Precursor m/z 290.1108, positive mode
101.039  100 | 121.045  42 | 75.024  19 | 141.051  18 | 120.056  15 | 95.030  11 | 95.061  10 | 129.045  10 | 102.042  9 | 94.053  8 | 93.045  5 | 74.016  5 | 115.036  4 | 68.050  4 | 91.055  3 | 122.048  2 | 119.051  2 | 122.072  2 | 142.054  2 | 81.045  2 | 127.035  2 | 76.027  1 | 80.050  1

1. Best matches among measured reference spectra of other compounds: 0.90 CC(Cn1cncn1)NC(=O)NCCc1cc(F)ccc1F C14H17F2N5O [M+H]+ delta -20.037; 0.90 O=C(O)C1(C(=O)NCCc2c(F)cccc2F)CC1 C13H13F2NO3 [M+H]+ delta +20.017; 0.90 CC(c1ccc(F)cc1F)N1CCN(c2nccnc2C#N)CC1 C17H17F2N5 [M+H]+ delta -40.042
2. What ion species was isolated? [M+H]+
3. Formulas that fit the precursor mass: C15H13F2N3O (+3.0 ppm), C14H18ClF2NO (-3.4 ppm), C12H20ClN3OS (+6.8 ppm), C10H22ClFNO3P (+8.8 ppm); 31 CHNOPSFCl formulas within 10 ppm
4. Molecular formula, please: C15H13F2N3O
5. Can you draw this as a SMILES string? CC(C(=O)N1Cc2cncnc2C1)c1ccc(F)cc1F
6. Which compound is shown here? 2-(2,4-difluorophenyl)-1-{5H,6H,7H-pyrrolo[3,4-d]pyrimidin-6-yl}propan-1-one
7. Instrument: Bruker timsTOF Pro 2
8. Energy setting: 60 eV
9. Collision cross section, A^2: 174.2
